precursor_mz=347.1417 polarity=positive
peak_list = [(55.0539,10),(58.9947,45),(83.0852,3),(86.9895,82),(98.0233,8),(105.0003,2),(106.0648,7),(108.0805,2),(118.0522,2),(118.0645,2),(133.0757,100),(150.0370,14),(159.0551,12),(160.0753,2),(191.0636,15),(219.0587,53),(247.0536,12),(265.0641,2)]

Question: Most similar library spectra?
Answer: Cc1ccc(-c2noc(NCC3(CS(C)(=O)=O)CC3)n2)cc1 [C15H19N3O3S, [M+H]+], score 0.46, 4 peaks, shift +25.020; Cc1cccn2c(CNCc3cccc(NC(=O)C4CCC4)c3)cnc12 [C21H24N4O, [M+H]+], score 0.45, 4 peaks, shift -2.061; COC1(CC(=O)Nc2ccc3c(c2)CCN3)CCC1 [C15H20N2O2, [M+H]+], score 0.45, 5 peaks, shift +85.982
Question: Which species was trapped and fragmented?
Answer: [M+H]+
Question: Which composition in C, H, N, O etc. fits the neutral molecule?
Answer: C18H22N2O3S
Question: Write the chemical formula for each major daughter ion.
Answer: 219.0587 C11H11N2OS+, 133.0757 C8H9N2+, 86.9895 C3H3OS+
Question: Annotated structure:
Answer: Cc1ccc(N=C2SC(CC(=O)O)C(=O)N2C2CCCCC2)cc1
Question: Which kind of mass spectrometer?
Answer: Orbitrap ID-X
Question: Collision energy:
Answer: 60% (normalized)
